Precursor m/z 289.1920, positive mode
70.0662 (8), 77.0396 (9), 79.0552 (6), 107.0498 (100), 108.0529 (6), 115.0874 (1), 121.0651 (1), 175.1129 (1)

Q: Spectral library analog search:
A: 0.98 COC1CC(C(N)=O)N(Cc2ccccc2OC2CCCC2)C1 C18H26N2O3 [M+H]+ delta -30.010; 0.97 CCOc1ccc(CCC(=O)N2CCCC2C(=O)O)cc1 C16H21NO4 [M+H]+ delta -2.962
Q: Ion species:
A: [M+H]+
Q: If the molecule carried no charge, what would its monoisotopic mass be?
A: 288.1838
Q: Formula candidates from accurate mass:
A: C15H29O3P (-2.5 ppm), C17H24N2O2 (+3.3 ppm), C12H25ClN6 (+6.2 ppm), C10H21FN8O (+8.6 ppm); 11 CHNOPSFCl formulas within 10 ppm
Q: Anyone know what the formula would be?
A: C17H24N2O2
Q: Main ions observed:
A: 107.0498 C7H7O+; 79.0552 C6H7+; 77.0396 C6H5+; 70.0662 C4H8N+
Q: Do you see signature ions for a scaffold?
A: 77.0396 = phenyl, 70.0662 = pyrrolinium (proline/pyrrolidine immonium)
Q: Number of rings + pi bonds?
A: 7
Q: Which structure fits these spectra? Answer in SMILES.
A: O=C(NCc1ccccc1OC1CCCC1)C1CCCN1
Q: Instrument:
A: Bruker timsTOF Pro 2
Q: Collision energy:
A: 40 eV
Q: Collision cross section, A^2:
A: 175.5
